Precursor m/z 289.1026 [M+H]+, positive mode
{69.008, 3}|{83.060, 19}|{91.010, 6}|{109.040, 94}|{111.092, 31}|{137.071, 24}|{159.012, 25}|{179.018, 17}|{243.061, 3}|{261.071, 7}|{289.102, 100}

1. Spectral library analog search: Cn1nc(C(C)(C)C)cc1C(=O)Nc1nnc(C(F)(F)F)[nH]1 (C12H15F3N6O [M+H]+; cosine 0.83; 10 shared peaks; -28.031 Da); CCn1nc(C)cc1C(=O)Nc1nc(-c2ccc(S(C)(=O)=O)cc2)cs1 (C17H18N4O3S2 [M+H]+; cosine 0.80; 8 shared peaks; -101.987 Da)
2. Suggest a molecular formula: C10H11F3N6O
3. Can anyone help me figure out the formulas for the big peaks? 159.012 C4HF2N4O+; 111.092 C6H11N2+; 109.040 C5H5N2O+
4. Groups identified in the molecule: amide, pyrazole, trifluoromethyl
5. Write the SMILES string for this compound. CCn1nc(C)cc1C(=O)Nc1nnc(C(F)(F)F)[nH]1
6. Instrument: Bruker timsTOF Pro 2
7. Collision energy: 20/40/60 eV combined
8. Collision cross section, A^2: 161.3
